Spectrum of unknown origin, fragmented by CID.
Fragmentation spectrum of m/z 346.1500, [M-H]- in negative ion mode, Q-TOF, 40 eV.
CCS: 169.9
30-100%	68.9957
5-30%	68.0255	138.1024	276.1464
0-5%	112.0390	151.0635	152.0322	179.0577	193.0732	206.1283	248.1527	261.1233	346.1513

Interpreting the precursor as [M-H]- gives M = 346.1500 + 1.0073, i.e. 347.1573 Da.
Candidate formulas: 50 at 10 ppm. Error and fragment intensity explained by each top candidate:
C14H20F3N5O2 +1.1 ppm, 100%
C11H21F4N5O3 -2.2 ppm, 94%
C9H21ClF3N9 +3.5 ppm, 98%
C12H25F3N3O3P -3.7 ppm, 98%
C9H21ClF3N9 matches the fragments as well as C14H20F3N5O2; still, the formula is C14H20F3N5O2 (+1.1 ppm, RDBE 6).
Explaining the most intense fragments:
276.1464 C13H18N5O2-, loss of CHF3
261.1233 C12H16F3N2O-, loss of C2H3N3O
138.1024 C7H12N3-, loss of C7H7F3N2O2
68.9957 CF3-, loss of C13H19N5O2
68.0255 C2H2N3-, loss of C12H17F3N2O2
Which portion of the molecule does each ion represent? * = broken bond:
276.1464 *C(=O)NC(C)(C)C(=O)N1CCCC(Cn2cncn2)C1
68.9957 *C(F)(F)F
68.0255 *n1cncn1
The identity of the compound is CC(C)(NC(=O)C(F)(F)F)C(=O)N1CCCC(Cn2cncn2)C1, formula C14H20F3N5O2.
